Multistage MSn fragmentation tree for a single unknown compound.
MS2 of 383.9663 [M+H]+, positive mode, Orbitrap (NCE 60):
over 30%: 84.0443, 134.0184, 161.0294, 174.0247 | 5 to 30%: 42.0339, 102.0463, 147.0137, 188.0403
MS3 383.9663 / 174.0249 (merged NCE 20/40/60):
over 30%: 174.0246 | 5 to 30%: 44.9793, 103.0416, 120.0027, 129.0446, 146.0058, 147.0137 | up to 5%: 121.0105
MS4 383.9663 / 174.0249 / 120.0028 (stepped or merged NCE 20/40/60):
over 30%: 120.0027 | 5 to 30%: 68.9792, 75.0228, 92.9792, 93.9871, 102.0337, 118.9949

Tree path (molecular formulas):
C13H11IN3OS+, minus C4H5INO gives C9H6N2S+, minus C2H2N2 gives C7H4S+
Formula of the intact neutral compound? C13H10IN3OS
Top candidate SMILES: CC1=NN(c2nc(-c3ccc(I)cc3)cs2)C(=O)C1
